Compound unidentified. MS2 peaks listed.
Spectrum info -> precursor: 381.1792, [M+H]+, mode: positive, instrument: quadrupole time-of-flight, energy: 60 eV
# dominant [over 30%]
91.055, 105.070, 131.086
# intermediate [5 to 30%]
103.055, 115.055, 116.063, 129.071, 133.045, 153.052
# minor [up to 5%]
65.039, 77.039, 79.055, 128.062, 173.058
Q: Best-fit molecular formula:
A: C20H23F3N2O2
Q: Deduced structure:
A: CC(NC(=O)NCC(O)CCc1ccccc1)c1ccc(C(F)(F)F)cc1
